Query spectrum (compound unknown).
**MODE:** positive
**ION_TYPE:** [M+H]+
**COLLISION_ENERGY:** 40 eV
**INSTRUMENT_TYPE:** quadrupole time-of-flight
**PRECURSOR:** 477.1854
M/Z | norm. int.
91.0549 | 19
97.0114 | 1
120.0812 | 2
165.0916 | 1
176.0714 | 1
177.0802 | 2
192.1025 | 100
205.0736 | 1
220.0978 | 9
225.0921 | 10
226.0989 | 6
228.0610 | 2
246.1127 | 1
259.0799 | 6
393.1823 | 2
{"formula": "C27H28N2O4S", "smiles": "c1ccc(C2c3cc(OC)c(OC)cc3CCN2C(=O)C2CC(=O)N(Cc3ccccc3)C2)s1"}
